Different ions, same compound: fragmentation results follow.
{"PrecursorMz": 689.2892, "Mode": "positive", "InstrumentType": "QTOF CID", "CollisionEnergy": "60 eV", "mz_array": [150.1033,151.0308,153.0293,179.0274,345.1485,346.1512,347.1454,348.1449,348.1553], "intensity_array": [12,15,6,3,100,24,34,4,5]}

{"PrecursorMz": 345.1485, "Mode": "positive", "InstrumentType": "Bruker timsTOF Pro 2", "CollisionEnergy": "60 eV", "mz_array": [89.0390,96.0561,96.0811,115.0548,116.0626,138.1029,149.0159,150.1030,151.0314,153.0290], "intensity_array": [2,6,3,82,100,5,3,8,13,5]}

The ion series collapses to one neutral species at 344.1410 from 689.2892 as [2M+H]+, 344.1412 from 345.1485 as [M+H]+.
Question: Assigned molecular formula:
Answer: C18H21ClN4O
Question: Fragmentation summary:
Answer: from the [2M+H]+ precursor, 345.1485 C18H22ClN4O+; 151.0308 C9H8Cl+; 150.1033 C8H12N3+
Question: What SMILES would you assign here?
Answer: O=C(NCc1nnc2n1CCCCC2)C1(c2cccc(Cl)c2)CC1
